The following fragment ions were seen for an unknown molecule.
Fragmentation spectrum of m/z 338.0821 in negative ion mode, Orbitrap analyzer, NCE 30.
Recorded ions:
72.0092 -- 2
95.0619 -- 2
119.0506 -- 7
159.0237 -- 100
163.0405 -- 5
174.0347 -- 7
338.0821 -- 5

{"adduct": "[M-H]-", "fragments": "163.0405 C9H7O3-; 159.0237 C5H7N2O2S-; 119.0506 C8H7O-", "formula": "C14H17N3O5S", "rdbe": "8", "groups": "carboxylic acid, phenol, sulfonamide, benzene ring, pyrazole", "smiles": "Cc1c(S(=O)(=O)NC(Cc2ccc(O)cc2)C(=O)O)cnn1C"}
